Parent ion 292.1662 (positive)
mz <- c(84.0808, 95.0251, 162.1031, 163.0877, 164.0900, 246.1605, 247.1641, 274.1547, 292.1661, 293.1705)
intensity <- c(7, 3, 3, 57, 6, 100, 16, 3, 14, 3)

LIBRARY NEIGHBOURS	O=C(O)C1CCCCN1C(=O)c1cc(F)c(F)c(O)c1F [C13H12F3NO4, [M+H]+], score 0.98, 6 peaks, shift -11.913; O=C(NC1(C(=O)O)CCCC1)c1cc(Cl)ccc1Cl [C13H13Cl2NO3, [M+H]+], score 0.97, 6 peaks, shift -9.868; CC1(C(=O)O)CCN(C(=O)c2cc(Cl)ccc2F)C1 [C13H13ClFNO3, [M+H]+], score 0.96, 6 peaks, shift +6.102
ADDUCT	[M+H]+
FORMULA	C15H21N3O3
SMILES	O=C(NC1(C(=O)O)CCCC1)c1ccn(C2CCCC2)n1
INSTRUMENT	Bruker timsTOF Pro 2
COLLISION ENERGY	20 eV
CCS	170.1
